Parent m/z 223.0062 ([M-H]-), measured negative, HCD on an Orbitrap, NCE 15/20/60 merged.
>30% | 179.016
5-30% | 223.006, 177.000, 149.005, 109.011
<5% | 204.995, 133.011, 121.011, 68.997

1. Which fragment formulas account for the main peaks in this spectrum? 179.016 C9H7O2S-, 177.000 C9H5O2S-, 149.005 C8H5OS-, 133.011 C8H5S-
2. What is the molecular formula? C10H8O4S
3. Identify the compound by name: 2-Hydroxy-2-(4-hydroxybenzo[b]thiophen-7-yl)acetic acid
4. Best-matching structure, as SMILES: c1cc(O)c2ccsc2c1C(O)C(=O)O
